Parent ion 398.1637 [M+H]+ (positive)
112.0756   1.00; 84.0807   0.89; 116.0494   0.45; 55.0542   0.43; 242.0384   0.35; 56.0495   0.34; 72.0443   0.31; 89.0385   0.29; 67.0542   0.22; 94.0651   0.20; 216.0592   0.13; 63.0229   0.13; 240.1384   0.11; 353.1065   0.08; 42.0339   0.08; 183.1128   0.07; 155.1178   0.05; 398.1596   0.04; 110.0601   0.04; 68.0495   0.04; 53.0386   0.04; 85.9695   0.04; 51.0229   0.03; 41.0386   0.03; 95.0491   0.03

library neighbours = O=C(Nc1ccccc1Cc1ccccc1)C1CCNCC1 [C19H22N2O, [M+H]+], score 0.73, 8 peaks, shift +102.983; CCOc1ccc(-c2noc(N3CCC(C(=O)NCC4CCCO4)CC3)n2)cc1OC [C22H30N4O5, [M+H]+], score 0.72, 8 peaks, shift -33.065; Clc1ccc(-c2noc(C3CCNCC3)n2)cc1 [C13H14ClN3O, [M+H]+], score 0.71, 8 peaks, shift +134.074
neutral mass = 397.1572
formula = C20H23N5O2S
smiles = CN(C)C(=O)N1CCC(C(=O)Nc2ncc(Cc3ccc(C#N)cc3)s2)CC1
instrument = Orbitrap ID-X, MSn scans merged into one pseudo-MS2
collision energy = NCE 20/30/40/60 merged
